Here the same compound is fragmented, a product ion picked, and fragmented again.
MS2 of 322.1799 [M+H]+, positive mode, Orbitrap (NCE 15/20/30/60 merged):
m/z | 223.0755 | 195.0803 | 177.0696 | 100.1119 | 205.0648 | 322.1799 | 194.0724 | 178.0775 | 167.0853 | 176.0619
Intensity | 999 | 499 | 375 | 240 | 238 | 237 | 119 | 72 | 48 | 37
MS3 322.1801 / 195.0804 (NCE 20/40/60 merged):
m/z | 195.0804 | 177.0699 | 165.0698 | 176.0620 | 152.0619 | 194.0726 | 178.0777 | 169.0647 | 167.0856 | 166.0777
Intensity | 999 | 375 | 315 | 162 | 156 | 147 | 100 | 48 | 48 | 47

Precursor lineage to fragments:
C21H24NO2+, minus C7H13NO gives C14H11O+
FORMULA	C21H23NO2
SMILES	O=C1c2ccccc2C(O)(Cc2ccccc2)N1C1CCCCC1
